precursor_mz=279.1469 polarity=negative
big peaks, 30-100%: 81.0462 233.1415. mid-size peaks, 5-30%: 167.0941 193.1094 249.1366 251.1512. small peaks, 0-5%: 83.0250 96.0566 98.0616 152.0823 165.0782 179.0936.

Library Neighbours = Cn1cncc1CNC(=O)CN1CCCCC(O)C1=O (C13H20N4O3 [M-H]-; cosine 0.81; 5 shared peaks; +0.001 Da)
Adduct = [M-H]-
Formula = C13H20N4O3
Fragments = 251.1512 C12H19N4O2-, 249.1366 C12H17N4O2-, 233.1415 C12H17N4O-, 167.0941 C7H11N4O-, 81.0462 C4H5N2-
Rdbe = 6
Smiles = Cn1nccc1CNC(=O)CN1CCCCC(O)C1=O
Instrument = Bruker timsTOF Pro 2
Collision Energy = 40 eV
